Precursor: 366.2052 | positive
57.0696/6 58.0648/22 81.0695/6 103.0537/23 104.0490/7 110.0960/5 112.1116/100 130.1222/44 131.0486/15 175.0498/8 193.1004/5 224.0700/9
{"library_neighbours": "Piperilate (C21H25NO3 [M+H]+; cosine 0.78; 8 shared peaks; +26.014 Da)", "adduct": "[M+H]+", "neutral_mass": "365.1991", "formula": "C23H27NO3", "smiles": "CN1CCCCC1COC(=O)C1(O)c2ccccc2CCc2ccccc21", "instrument": "Orbitrap ID-X", "collision_energy": "NCE 60%"}
